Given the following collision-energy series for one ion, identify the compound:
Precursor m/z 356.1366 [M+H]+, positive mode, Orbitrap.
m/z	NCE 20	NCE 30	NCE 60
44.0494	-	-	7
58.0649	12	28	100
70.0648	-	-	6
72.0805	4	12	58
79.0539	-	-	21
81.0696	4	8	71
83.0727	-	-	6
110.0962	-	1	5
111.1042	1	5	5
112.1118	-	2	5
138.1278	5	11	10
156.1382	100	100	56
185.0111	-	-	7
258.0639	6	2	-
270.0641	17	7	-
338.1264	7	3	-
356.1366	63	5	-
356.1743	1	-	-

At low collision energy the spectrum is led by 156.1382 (C9H18NO+); at high energy, 58.0649 (C3H8N+) takes over.
FORMULA: C16H22ClN3O4
SMILES: N(C(=O)C(C)N(C)CC1CCCC1O)c1cc([N+](=O)[O-])ccc1Cl
